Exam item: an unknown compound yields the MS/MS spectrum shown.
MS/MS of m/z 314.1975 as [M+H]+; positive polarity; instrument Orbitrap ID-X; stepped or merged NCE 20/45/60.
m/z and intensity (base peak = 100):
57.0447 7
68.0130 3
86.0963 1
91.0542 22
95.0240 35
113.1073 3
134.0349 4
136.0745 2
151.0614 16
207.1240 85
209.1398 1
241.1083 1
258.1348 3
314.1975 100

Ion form [M+H]+; neutral M computed as 314.1975 - 1.0073 = 313.1902.
9 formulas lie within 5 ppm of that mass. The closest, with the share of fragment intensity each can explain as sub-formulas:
C17H23N5O -0.1 ppm, 100%
C9H25ClFN9 -1.0 ppm, 57%
C17H31NS2 +1.4 ppm, 62%
C14H24FN5O2 -3.8 ppm, 96%
C17H23N5O (-0.1 ppm, RDBE 9) gives the best fit to the product ions.
Explaining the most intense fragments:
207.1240 C10H15N4O+, loss of C7H9N
151.0614 C6H7N4O+, loss of C11H17N
134.0349 C6H4N3O+, loss of C11H20N2
91.0542 C7H7+, loss of C10H17N5O; benzyl/tropylium
Substructures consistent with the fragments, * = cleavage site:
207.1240 *C(=O)c1cnc(N(C)CCCC)nc1N
91.0542 *Cc1ccccc1
Identity: 4-AMINO-N-BENZYL-2-[BUTYL(METHYL)AMINO]PYRIMIDINE-5-CARBOXAMIDE, C17H23N5O, structure CCCCN(C)c1ncc(C(=O)NCc2ccccc2)c(N)n1.
